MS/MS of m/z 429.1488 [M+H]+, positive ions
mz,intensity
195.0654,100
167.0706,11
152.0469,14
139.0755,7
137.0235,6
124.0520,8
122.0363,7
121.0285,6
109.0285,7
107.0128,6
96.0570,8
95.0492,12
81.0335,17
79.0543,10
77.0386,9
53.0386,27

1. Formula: C22H24N2O5S
2. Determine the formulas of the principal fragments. 195.0654 C10H11O4+; 167.0706 C9H11O3+; 152.0469 C8H8O3+; 139.0755 C8H11O2+; 124.0520 C7H8O2+; 122.0363 C7H6O2+; 79.0543 C6H7+; 77.0386 C6H5+
3. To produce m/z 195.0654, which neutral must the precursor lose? C12H14N2OS
4. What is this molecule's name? Eact
5. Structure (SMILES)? COCCN(C(=O)c1cc(OC)c(OC)c(OC)c1)c1nc(-c2ccccc2)cs1
6. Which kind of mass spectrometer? Orbitrap ID-X, MSn scans merged into one pseudo-MS2
7. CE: stepped or merged NCE 20/30/40/60
